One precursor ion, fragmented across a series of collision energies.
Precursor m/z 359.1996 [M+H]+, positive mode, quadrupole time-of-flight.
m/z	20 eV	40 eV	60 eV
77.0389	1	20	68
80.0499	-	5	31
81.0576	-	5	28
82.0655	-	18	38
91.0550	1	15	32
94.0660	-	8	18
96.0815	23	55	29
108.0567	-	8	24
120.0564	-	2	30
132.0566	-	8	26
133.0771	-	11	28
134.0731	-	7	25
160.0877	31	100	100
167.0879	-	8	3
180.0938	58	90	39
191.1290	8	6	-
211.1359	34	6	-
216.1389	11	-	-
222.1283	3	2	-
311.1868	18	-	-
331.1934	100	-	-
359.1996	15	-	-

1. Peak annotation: 331.1934 C18H24FN4O+; 311.1868 C18H23N4O+; 216.1389 C14H18NO+; 211.1359 C10H16FN4+; 180.0938 C9H11FN3+; 96.0815 C6H10N+; 82.0655 C5H8N+; 80.0499 C5H6N+
2. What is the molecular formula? C18H23FN6O
3. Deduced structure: C#CCCC1(CCC(=O)N(C)CC2CC(F)CN2c2ccncn2)N=N1
